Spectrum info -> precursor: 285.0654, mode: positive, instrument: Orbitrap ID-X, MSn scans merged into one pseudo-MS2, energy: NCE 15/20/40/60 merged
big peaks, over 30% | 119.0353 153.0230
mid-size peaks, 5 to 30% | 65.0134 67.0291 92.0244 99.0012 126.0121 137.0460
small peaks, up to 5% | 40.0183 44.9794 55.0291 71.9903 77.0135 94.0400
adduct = [M+H]+
neutral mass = 284.0579
candidate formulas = C10H18ClO5P (+0.3 ppm), C10H12N4O4S (+0.7 ppm), C9H10FN6O2P (-2.0 ppm), C11H5FN8O (+3.8 ppm); 23 CHNOPSFCl formulas within 5 ppm
formula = C10H12N4O4S
neutral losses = C5H8O4 (an anhydropentose) to 153.0230
smiles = OCC1OC(n2cnc3c(=S)nc[nH]c32)C(O)C1O
name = (2R,3S,4R,5R)-2-(hydroxymethyl)-5-(6-sulfanylpurin-9-yl)oxolane-3,4-diol
